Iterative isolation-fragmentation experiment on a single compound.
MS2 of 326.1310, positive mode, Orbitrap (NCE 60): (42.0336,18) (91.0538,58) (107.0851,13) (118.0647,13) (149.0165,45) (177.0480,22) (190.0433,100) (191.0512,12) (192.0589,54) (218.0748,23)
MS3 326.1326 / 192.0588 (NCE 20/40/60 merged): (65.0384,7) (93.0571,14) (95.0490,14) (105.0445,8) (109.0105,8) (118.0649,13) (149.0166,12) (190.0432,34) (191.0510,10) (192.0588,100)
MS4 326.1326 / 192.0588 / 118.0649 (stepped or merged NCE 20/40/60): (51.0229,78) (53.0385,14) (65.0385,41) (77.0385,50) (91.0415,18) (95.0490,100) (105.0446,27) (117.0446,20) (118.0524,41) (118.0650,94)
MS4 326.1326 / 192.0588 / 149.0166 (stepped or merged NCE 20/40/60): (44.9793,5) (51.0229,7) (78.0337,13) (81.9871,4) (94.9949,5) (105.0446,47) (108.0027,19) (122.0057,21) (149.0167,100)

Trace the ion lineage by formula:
C18H20N3OS+, minus C9H10O gives C9H10N3S+, minus C2H5N gives C7H5N2S+
Adduct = [M+H]+
Formula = C18H19N3OS
Smiles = Cc1ccccc1OCCSc1nnc(C)n1-c1ccccc1
